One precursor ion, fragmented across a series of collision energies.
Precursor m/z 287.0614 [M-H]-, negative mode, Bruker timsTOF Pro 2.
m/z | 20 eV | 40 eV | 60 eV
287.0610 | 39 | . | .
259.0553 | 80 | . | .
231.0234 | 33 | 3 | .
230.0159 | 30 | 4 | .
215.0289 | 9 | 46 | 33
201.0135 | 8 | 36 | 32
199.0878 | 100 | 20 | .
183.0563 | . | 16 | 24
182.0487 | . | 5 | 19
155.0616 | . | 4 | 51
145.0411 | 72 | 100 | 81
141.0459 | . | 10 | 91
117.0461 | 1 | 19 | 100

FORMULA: C13H12N4O2S
SMILES: CCc1nnsc1C(=O)N1CC(=O)Nc2ccccc21
